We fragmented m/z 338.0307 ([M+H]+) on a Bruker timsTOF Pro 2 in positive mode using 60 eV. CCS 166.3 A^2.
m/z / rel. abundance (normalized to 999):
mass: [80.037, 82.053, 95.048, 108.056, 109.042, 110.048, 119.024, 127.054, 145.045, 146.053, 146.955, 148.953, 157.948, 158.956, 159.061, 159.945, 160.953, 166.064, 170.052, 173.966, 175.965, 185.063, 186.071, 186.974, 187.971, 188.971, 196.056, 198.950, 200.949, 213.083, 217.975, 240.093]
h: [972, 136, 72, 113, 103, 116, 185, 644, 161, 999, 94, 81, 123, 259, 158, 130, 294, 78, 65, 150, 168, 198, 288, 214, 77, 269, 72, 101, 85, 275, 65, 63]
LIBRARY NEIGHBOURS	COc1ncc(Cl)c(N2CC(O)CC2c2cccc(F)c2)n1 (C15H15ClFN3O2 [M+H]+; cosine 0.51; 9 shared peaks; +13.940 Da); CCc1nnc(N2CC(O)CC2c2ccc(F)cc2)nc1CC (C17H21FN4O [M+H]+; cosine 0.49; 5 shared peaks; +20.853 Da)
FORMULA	C14H13BrFN3O
FRAGMENTS	213.083 C13H10FN2+, 173.966 C4H5BrN3+, 158.956 C4H4BrN2+, 146.053 C10H7F+, 145.045 C10H6F+, 127.054 C10H7+, 119.024 C6H3N2O+, 80.037 C4H4N2+
RDBE	9
GROUPS	alcohol, benzene ring, pyrrolidine, pyrimidine, aryl fluoride, aryl bromide
SMILES	OC1CC(c2ccc(F)cc2)N(c2ncncc2Br)C1
